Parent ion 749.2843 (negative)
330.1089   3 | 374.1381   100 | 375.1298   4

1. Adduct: [2M-H]-
2. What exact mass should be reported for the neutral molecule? 375.1462
3. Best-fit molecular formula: C18H22ClN5O2
4. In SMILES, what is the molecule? CC1Cc2c(C(=O)N3CCN(c4ccc(Cl)cn4)CC3)n[nH]c2C(C)O1
5. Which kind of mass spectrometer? Bruker timsTOF Pro 2
6. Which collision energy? 40 eV
7. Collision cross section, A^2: 278.1
